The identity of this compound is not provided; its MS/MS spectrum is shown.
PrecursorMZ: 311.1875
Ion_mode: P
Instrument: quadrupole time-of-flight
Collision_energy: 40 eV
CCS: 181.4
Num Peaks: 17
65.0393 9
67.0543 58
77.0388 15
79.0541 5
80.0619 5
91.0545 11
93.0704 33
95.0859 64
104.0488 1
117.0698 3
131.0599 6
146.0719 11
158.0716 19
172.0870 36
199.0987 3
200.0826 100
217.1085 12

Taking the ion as [M+H]+, the neutral mass is 311.1875 - 1.0073 = 310.1802 Da.
The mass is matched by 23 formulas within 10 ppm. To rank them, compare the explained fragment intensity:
C16H27N2O2P -2.6 ppm, 100%
C18H22N4O +2.8 ppm, 100%
C11H19FN10 +7.8 ppm, 99%
C17H27ClN2O -3.1 ppm, 98%
Fragment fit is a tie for C18H22N4O and C16H27N2O2P. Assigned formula C18H22N4O (+2.8 ppm, RDBE 10).
My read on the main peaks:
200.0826 C11H10N3O+, loss of C7H13N
172.0870 C10H10N3+, loss of C8H13NO
95.0859 C7H11+, loss of C11H12N4O
93.0704 C7H9+, loss of C11H14N4O
67.0543 C5H7+, loss of C13H16N4O
In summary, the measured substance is O=C(CCc1nncn1-c1ccccc1)NC(C1CC1)C1CC1, of composition C18H22N4O.
